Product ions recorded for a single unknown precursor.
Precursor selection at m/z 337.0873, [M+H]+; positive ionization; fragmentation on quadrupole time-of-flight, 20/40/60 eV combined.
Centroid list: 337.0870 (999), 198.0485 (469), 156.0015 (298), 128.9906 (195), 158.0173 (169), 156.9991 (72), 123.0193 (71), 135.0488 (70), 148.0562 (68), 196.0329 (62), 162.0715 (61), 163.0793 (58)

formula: C15H14ClFN4O2
smiles: O=C(NC1CCN(c2ccc(Cl)c(F)c2)C1)c1ccc(=O)[nH]n1
